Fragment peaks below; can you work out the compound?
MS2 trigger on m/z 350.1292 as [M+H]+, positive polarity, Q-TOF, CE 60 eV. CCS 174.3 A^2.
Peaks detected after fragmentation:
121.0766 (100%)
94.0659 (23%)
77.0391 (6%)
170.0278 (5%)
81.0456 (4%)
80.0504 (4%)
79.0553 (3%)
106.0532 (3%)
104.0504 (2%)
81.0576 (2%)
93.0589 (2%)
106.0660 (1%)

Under [M+H]+, neutral M equals 350.1292 - 1.0073 = 349.1219 Da.
Elemental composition C15H19N5O3S (+3.0 ppm, RDBE 9), picked from 80 formulas within 10 ppm.
Consistent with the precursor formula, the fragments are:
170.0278 C7H8NO2S+, loss of C8H12N4O
121.0766 C7H9N2+, loss of C8H11N3O3S
94.0659 C6H8N+, loss of C9H12N4O3S
81.0456 C4H5N2+, loss of C11H15N3O3S
77.0391 C6H5+, loss of C9H15N5O3S; phenyl
The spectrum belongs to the C15H19N5O3S compound NS(=O)(=O)c1cccc(CNC(=O)NC2CCCc3cn[nH]c32)c1.
Remember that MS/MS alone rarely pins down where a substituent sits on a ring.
